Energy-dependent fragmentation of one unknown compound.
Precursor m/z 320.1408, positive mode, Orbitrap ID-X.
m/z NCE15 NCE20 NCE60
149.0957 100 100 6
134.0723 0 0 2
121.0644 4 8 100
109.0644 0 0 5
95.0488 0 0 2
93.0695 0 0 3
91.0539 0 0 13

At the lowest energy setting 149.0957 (C10H13O+) is the base peak; at the highest, 121.0644 (C8H9O+) is.
- Ion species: [M+H]+
- Note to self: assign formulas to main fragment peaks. 149.0957 C10H13O+, 121.0644 C8H9O+, 91.0539 C7H7+
- Deduce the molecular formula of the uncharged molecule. C18H22ClNO2
- Structure, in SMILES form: c1cc(OC)ccc1C(CC)NCC(O)c1ccc(Cl)cc1
